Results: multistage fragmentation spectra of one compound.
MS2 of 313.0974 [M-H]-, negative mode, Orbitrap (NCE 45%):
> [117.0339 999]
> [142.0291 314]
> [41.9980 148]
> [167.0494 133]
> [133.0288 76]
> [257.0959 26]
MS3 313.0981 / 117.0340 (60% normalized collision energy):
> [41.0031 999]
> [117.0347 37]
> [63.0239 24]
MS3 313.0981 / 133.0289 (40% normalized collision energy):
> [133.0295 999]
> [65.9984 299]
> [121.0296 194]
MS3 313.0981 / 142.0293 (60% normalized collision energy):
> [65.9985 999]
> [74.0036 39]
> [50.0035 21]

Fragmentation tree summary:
C20H13N2O2-, minus C12H8N2O gives C8H5O-
C20H13N2O2-, minus C11H9NO gives C9H4NO-
{"formula": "C20H14N2O2", "smiles": "O=C(NN=Cc1cccc2ccccc12)c1cc2ccccc2o1"}
